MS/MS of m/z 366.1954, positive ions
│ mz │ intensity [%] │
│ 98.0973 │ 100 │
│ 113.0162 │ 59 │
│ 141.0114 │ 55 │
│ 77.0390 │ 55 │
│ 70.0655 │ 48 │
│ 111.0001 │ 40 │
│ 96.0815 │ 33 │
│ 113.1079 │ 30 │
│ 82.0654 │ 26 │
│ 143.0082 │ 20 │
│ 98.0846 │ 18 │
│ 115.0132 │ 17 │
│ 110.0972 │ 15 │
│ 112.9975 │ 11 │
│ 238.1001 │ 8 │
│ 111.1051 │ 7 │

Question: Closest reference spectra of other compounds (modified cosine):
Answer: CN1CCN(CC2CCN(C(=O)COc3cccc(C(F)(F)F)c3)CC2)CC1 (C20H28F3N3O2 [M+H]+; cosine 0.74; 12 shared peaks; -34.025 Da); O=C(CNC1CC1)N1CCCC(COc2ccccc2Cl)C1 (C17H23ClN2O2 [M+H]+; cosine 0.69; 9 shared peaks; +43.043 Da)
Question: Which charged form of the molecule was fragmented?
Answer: [M+H]+
Question: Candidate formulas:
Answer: C19H28ClN3O2 (+3.1 ppm), C14H25F6N3O (-5.6 ppm), C22H24FN3O (-6.1 ppm), C13H27N5O7 (-8.0 ppm); 44 CHNOPSFCl formulas within 10 ppm
Question: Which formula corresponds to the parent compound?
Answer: C19H28ClN3O2
Question: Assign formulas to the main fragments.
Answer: 141.0114 C7H6ClO+, 113.0162 C6H6Cl+, 98.0973 C6H12N+
Question: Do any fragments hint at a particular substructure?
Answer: 77.0390 = phenyl
Question: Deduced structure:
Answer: c1ccc(OCC(=O)N2CCC(CN3CCN(C)CC3)CC2)c(Cl)c1
Question: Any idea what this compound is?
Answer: 2-(2-chlorophenoxy)-1-{4-[(4-methylpiperazin-1-yl)methyl]piperidin-1-yl}ethan-1-one
Question: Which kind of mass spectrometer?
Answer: Bruker timsTOF Pro 2
Question: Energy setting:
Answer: 60 eV
Question: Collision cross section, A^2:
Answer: 178.5
